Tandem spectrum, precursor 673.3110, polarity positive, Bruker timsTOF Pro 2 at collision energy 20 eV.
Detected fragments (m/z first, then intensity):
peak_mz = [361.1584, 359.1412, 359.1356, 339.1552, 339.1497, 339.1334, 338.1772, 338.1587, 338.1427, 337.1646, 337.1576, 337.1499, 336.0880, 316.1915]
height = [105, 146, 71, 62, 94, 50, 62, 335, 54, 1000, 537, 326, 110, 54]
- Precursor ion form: [2M+H]+
- what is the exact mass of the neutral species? 336.1508
- Give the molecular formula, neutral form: C17H24N2O3S
- Precursor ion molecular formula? C34H49N4O6S2+
